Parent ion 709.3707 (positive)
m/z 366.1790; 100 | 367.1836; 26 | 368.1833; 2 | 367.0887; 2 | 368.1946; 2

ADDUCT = [2M+Na]+
NEUTRAL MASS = 343.1896
FORMULA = C19H25N3O3
FRAGMENTS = 366.1790 C19H25N3NaO3+
INSTRUMENT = Bruker timsTOF Pro 2
COLLISION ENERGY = 20 eV
CCS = 248.5
